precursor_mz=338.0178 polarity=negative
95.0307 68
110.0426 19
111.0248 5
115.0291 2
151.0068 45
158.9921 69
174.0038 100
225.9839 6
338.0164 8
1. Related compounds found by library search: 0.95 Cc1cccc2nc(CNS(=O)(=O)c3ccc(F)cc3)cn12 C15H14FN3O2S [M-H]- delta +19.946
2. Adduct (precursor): [M-H]-
3. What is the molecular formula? C14H11ClFN3O2S
4. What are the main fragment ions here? 225.9839 C8H5ClN3OS-; 174.0038 C6H5FNO2S-; 158.9921 C6H4FO2S-; 151.0068 C7H4ClN2-; 95.0307 C6H4F-
5. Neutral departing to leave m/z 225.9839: C6H5FO
6. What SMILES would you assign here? O=S(=O)(NCc1cn2cc(Cl)ccc2n1)c1ccc(F)cc1
7. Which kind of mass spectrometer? Bruker timsTOF Pro 2
8. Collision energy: 40 eV
9. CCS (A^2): 176.6
